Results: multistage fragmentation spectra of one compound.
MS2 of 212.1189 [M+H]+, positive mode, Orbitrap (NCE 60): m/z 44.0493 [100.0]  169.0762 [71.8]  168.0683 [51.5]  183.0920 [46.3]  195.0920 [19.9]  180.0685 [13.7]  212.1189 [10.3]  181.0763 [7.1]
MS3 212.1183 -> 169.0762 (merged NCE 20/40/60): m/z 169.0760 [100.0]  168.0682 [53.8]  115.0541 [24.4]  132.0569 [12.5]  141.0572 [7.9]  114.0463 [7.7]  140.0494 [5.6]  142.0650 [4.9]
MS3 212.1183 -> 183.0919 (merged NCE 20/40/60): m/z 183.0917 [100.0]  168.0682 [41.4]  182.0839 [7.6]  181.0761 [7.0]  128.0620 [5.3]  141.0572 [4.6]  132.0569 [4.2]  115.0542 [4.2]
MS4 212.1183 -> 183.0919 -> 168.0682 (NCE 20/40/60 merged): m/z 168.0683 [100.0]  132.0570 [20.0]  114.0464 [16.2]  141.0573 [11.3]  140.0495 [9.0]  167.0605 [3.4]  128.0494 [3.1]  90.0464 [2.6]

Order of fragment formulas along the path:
C13H14N3+ -(C2H5N)-> C11H9N2+
C13H14N3+ -(CH3N)-> C12H11N2+ -(CH3)-> C11H8N2+
- From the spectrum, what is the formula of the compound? C13H13N3
- Proposed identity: Varenicline
- Enter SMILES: c1cnc2cc3c(cc2n1)C1CNCC3C1
